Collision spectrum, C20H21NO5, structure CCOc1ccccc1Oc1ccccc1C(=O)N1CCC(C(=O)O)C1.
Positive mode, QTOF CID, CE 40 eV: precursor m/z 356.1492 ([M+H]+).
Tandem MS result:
241.086 32 = C15H13O3+; 213.055 100 = C13H9O3+; 212.048 8; 185.060 10 = C12H9O2+
Collision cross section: 182.2
